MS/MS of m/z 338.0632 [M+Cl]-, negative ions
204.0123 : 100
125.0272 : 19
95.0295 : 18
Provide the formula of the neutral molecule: C13H18FNO4S. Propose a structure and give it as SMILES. COc1ccc(F)cc1S(=O)(=O)NCC1(O)CCCC1. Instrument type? Orbitrap ID-X. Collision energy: NCE 60.
